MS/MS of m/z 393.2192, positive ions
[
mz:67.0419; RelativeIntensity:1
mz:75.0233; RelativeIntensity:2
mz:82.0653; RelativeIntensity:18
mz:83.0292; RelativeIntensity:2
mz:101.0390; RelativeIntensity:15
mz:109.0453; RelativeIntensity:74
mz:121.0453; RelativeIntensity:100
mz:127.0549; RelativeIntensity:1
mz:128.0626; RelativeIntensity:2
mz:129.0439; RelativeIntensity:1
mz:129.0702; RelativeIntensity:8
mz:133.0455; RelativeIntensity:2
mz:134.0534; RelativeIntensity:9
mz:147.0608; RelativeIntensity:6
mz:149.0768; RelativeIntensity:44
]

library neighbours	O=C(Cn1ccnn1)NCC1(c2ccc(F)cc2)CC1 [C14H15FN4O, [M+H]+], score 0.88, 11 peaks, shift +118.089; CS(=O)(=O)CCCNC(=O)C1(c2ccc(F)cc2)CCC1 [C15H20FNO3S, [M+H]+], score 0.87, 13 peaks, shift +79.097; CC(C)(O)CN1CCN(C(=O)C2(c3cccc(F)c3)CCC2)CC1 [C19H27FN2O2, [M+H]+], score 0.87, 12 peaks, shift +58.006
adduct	[M+H]+
neutral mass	392.2111
candidate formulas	C21H29FN2O4 (+2.0 ppm), C14H32N8OS2 (-5.4 ppm), C24H31ClF2 (+9.4 ppm); 61 CHNOPSFCl formulas within 10 ppm
formula	C21H29FN2O4
fragments	149.0768 C10H10F+; 147.0608 C10H8F+; 134.0534 C9H7F+; 129.0702 C10H9+; 121.0453 C8H6F+; 109.0453 C7H6F+; 101.0390 C8H5+; 82.0653 C5H8N+
diagnostic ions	109.0453 = fluorobenzyl
smiles	CC(C)C(O)C(=O)NCC1(O)CCN(C(=O)C2(c3ccc(F)cc3)CCC2)C1
instrument	Bruker timsTOF Pro 2
collision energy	60 eV
ccs	192.9
